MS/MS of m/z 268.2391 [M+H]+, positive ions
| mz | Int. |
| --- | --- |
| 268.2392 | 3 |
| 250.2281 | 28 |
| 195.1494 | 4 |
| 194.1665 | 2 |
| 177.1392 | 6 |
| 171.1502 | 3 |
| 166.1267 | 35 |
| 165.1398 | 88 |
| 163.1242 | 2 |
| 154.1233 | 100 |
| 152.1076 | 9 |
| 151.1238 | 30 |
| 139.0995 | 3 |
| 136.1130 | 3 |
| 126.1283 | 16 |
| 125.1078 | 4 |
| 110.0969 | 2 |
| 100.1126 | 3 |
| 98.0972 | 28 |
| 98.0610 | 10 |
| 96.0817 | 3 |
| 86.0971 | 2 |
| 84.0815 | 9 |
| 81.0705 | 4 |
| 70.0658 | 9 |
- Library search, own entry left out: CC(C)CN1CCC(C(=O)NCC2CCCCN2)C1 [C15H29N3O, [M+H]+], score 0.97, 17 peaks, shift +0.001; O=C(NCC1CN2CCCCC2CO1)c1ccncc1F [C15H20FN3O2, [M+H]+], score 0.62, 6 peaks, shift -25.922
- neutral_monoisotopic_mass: 267.2311
- Predicted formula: C15H29N3O
- Major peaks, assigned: 250.2281 C15H28N3+; 165.1398 C10H17N2+; 154.1233 C9H16NO+; 151.1238 C9H15N2+; 126.1283 C8H16N+; 98.0972 C6H12N+; 98.0610 C5H8NO+; 84.0815 C5H10N+
- What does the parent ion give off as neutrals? H2O (water) to 250.2281
- RDB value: 3
- Structural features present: amide, primary amine, tertiary amine, piperidine, pyrrolidine
- Can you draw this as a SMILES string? CC(C)CN1CCC(C(=O)N2CCCCC2CN)C1
- Known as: 1-{1-[1-(2-methylpropyl)pyrrolidine-3-carbonyl]piperidin-2-yl}methanamine
- MS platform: Bruker timsTOF Pro 2
- Collision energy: 40 eV
- CCS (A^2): 170.7
